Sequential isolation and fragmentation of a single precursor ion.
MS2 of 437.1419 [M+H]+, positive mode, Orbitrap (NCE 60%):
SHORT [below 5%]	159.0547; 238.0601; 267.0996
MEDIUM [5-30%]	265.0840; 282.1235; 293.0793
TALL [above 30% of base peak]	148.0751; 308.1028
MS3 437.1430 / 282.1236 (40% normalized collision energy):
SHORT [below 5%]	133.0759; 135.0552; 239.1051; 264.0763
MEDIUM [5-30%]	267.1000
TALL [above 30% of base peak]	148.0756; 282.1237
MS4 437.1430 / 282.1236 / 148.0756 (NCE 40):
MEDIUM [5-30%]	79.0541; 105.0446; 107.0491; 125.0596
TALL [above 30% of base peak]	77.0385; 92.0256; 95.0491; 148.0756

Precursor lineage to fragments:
C23H19F2N4O3+, minus C7H3F2NO gives C16H16N3O2+
- Empirical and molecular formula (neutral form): C23H18F2N4O3
- What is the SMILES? COc1ccc(-n2c(C)nc3ccc(NC(=O)Nc4cc(F)ccc4F)cc3c2=O)cc1
